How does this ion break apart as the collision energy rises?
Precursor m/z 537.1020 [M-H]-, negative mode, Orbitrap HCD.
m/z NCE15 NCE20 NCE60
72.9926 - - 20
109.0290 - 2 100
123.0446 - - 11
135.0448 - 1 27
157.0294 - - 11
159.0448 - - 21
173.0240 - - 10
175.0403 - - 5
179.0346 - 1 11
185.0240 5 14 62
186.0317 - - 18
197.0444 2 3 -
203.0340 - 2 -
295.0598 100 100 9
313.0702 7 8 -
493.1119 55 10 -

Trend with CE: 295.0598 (C17H11O5-) dominant early, 109.0290 (C6H5O2-) dominant late.
Question: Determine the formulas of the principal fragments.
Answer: 493.1119 C26H21O10-; 295.0598 C17H11O5-; 186.0317 C11H6O3-; 185.0240 C11H5O3-; 179.0346 C9H7O4-; 173.0240 C10H5O3-; 159.0448 C10H7O2-; 157.0294 C10H5O2-
Question: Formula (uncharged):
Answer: C27H22O12
Question: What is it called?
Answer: Lithospermic acid
Question: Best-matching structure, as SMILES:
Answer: O=C(C=Cc1ccc(O)c2c1C(C(=O)O)C(c1ccc(O)c(O)c1)O2)OC(Cc1ccc(O)c(O)c1)C(=O)O
